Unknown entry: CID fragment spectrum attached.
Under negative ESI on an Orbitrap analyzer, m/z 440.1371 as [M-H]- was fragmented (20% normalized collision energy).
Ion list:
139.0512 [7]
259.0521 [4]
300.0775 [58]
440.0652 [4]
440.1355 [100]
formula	C19H22F3N5O2S
name	alpelisib
smiles	Cc1nc(NC(=O)N2CCCC2C(N)=O)sc1-c1ccnc(C(C)(C)C(F)(F)F)c1
